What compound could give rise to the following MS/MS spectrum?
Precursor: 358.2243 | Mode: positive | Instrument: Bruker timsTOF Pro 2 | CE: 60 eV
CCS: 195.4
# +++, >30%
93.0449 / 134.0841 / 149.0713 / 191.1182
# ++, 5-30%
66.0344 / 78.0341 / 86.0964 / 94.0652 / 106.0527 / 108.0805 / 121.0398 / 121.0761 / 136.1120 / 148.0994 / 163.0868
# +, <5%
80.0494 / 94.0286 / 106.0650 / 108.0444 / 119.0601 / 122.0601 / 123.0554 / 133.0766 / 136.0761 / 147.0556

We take [M+H]+, so the intact neutral weighs 358.2243 - 1.0073 = 357.2170 Da.
Of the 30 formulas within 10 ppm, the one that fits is C19H27N5O2 (+1.5 ppm, RDBE 9).
So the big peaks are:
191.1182 C11H15N2O+, loss of C8H13N3O
149.0713 C8H9N2O+, loss of C11H19N3O
134.0841 C8H10N2+, loss of C11H18N3O2
93.0449 C5H5N2+, loss of C14H23N3O2
86.0964 C5H12N+, loss of C14H16N4O2
Parts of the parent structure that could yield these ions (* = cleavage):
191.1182 *C(=O)c1ccc(N(CC)CCC)nc1
149.0713 *C(=O)c1ccc(N(*)CC)nc1
93.0449 *CC(*)c1ncc[nH]1
86.0964 *N(CC)CCC
This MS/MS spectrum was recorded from CCCN(CC)c1ccc(C(=O)N2CC(OC)CC2c2ncc[nH]2)cn1, which has the formula C19H27N5O2.
